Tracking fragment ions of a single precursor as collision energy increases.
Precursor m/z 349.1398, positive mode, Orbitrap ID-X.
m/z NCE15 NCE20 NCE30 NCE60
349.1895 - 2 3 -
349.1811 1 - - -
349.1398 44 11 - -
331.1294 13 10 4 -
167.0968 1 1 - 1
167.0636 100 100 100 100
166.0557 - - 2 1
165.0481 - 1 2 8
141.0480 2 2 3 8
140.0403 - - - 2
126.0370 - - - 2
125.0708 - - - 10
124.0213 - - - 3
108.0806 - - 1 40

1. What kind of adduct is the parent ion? [M+H]+
2. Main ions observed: 331.1294 C18H23N2S2+; 167.0636 C8H11N2S+
3. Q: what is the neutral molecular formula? C18H24N2OS2
4. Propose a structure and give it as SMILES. c1([S+]([O-])CCSc2nc(C)cc(C)n2)ccc(C(C)(C)C)cc1
